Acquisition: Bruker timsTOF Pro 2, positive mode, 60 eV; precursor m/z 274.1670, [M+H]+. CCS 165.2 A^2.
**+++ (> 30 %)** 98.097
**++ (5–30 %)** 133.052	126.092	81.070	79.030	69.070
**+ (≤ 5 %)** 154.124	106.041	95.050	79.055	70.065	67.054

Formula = C14H19N5O
Smiles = N#Cc1nccnc1NCCCN1CCCCCC1=O
